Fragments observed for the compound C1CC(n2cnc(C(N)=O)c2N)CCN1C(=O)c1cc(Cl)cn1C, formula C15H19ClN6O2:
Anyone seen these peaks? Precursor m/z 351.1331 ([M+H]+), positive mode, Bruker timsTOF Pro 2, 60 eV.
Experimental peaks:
78.035 9 C5H4N+
87.000 11
114.011 21 C5H5ClN+
128.027 6
142.006 100 C6H5ClNO+
